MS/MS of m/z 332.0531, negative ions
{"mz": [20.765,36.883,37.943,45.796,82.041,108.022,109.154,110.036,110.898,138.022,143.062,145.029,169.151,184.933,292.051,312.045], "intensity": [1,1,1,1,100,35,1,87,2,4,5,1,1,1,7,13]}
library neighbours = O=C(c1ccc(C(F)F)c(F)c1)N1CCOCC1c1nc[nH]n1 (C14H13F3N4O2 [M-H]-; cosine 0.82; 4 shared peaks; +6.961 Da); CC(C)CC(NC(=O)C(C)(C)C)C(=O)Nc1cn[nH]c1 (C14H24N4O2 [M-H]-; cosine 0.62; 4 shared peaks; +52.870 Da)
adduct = [M-H]-
neutral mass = 333.0604
candidate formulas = C12H11ClF3N5O (-0.1 ppm), C8H17Cl2N5O5 (-0.9 ppm), C10H16ClN7S2 (+2.0 ppm), C10H18F2NO5PS (-2.3 ppm), C12H13F6NOS (-5.5 ppm); 87 CHNOPSFCl formulas within 10 ppm
formula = C12H11ClF3N5O
fragments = 312.045 C12H9ClF2N5O-, 110.036 C4H4N3O-, 82.041 C3H4N3-
smiles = FC(F)(F)c1cnc(N2CCOCC2c2nc[nH]n2)c(Cl)c1
instrument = Bruker timsTOF Pro 2
collision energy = 20/40/60 eV combined
ccs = 238.1
